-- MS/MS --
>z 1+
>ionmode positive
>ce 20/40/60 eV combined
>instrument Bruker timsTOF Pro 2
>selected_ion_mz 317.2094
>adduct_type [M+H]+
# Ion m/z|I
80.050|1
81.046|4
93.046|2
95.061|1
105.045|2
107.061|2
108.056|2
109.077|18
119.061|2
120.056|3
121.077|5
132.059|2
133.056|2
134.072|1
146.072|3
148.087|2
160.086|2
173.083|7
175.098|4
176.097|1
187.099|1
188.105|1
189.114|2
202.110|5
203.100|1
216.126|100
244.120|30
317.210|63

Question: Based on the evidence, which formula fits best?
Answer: C16H24N6O
Question: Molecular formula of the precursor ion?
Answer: C16H25N6O+
Question: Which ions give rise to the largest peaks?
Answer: 244.120 C12H14N5O+, 216.126 C11H14N5+, 202.110 C10H12N5+, 175.098 C9H11N4+, 173.083 C9H9N4+, 109.077 C6H9N2+, 81.046 C4H5N2+
Question: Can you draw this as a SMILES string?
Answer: CCN(CC)C(=O)CN(C)c1cncc(-n2nc(C)cc2C)n1
Question: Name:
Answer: 2-{[6-(3,5-dimethyl-1H-pyrazol-1-yl)pyrazin-2-yl](methyl)amino}-N,N-diethylacetamide
